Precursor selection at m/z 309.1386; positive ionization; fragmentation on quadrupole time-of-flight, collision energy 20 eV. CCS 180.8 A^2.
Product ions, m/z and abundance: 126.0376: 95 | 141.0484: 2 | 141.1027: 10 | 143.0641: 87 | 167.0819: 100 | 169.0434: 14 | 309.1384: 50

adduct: [M+H]+
candidate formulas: C14H17F5N2 (+0.4 ppm), C14H20N4O2S (+2.0 ppm), C17H22FO2P (-9.2 ppm); 35 CHNOPSFCl formulas within 10 ppm
formula: C14H20N4O2S
precursor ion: C14H21N4O2S+
fragments: 169.0434 C7H9N2OS+, 167.0819 C8H11N2O2+, 143.0641 C6H11N2S+, 141.1027 C7H13N2O+, 126.0376 C6H8NS+
groups: urea; thiazole
smiles: c1(C)nc(CNC(=O)Nc2cc(C(C)(C)C)on2)sc1C
